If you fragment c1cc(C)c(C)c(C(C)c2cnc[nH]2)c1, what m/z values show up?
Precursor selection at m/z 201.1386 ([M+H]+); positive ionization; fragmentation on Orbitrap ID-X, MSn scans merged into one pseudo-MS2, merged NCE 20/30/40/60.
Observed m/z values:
{"m_z": [41.0385, 42.0338, 54.0338, 67.0415, 68.0493, 95.0602, 201.1384],
 "relInt": [36, 38, 52, 27, 267, 1000, 147],
 "annotation": ["", "", "", "", "", "C5H7N2+", "C13H17N2+"]}
